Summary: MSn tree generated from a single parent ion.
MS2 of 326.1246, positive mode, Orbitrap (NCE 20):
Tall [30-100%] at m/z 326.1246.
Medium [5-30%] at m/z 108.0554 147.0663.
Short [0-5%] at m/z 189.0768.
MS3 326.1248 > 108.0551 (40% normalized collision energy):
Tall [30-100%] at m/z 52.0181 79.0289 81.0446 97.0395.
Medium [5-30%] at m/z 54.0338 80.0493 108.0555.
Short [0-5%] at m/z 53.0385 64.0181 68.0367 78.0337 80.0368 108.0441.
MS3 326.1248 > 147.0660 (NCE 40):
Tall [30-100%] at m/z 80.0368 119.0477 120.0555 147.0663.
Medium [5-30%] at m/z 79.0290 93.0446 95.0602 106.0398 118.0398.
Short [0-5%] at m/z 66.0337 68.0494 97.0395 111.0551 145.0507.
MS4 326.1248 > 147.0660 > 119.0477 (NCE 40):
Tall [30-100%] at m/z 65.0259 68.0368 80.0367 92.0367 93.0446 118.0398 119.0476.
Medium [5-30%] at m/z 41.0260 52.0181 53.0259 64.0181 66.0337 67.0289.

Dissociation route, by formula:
C16H16N5O3+ -(C9H9NO3)-> C7H7N4+ -(CH2N)-> C6H5N3+
- What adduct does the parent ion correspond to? [M+H]+
- Formula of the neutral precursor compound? C16H15N5O3
- Common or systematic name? N-(2H-1,3-BENZODIOXOL-5-YL)-3-({IMIDAZO[1,2-A]PYRAZIN-3-YL}AMINO)PROPANAMIDE
- Translate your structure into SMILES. O=C(CCNc1cnc2cnccn12)Nc1ccc2c(c1)OCO2
